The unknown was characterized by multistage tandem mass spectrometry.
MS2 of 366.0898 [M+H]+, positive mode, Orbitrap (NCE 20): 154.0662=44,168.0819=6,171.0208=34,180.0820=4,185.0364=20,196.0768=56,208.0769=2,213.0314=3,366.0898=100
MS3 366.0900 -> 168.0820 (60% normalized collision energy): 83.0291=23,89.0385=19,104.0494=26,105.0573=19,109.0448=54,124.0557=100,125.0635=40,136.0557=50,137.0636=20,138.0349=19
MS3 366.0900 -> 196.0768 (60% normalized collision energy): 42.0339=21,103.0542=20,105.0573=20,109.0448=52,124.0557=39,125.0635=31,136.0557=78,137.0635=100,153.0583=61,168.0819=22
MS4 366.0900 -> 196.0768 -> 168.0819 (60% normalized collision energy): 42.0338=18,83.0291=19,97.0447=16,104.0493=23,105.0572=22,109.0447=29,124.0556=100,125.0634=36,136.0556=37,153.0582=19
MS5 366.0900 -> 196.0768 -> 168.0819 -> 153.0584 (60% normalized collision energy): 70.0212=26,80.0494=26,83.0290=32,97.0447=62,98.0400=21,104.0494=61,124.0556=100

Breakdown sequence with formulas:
C18H18ClFNO4+ -(C9H7ClO3)-> C9H11FNO+
C18H18ClFNO4+ -(C8H7ClO2)-> C10H11FNO2+ -(CO)-> C9H11FNO+ -(CH3)-> C8H8FNO+
MolecularFormula:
C18H17ClFNO4
Structure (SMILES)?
COc1ccc(N2Cc3cc(Cl)cc(OC)c3OC(C)C2=O)cc1F
